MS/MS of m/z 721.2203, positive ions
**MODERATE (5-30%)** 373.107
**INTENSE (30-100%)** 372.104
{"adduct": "[2M+Na]+", "neutral_mass": "349.1150", "formula": "C16H14F3N5O", "instrument": "Bruker timsTOF Pro 2", "collision_energy": "20 eV", "ccs": "242.9"}
